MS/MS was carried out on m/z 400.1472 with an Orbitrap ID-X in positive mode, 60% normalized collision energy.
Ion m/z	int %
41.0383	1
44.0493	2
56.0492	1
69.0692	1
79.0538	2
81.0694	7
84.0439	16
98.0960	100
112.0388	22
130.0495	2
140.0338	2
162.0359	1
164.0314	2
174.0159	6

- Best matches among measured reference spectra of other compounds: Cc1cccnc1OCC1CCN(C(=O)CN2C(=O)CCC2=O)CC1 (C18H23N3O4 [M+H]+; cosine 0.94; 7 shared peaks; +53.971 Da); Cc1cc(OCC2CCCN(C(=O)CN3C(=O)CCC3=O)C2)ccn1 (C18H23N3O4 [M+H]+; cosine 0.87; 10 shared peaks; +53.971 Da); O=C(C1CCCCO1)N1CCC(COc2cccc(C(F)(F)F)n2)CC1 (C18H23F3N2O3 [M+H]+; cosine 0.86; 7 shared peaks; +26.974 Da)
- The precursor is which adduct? [M+H]+
- Monoisotopic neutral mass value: 399.1406
- Formula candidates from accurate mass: C18H20F3N3O4 (-1.7 ppm), C9H22F4N7O4P (-1.9 ppm), C13H23F2N5O5S (+2.8 ppm), C21H22FN3O2S (-4.4 ppm); 65 CHNOPSFCl formulas within 5 ppm
- Which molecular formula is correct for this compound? C18H20F3N3O4
- MS2 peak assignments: 174.0159 C7H3F3NO+; 112.0388 C5H6NO2+; 98.0960 C6H12N+; 84.0439 C4H6NO+; 81.0694 C6H9+
- What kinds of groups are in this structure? amide, imide, pyridine, piperidine, trifluoromethyl
- Propose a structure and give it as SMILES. FC(F)(F)c1cccc(OCC2CCN(C(=O)CN3C(=O)CCC3=O)CC2)n1
